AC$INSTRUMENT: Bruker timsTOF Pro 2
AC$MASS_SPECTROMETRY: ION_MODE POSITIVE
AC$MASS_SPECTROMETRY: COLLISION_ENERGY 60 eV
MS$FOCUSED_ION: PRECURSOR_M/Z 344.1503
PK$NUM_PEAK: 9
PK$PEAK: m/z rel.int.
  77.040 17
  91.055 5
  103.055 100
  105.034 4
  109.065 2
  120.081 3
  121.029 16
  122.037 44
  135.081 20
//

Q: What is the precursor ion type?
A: [M+H]+
Q: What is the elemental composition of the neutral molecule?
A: C19H21NO5
Q: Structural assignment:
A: C(=O)(COc1ccccc1OC)NC(C)(C(=O)OC)c1ccccc1
